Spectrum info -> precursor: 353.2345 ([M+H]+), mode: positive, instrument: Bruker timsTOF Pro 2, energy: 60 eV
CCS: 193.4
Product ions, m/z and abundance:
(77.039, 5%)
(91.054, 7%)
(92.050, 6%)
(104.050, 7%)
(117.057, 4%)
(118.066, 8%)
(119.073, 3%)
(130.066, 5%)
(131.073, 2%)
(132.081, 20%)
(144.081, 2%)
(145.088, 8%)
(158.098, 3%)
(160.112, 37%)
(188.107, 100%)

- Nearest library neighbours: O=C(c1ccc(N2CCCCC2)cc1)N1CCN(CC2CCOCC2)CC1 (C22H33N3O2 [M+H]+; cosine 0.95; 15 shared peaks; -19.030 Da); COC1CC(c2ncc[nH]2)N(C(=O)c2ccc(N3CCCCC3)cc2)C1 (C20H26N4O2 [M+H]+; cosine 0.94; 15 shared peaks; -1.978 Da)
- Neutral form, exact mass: 352.2263
- From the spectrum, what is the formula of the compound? C21H28N4O
- Identify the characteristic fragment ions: 77.039 = phenyl
- Resolved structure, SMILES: c1cc(C(=O)N2CCCC(c3cc(C)n[nH]3)C2)ccc1N1CCCCC1
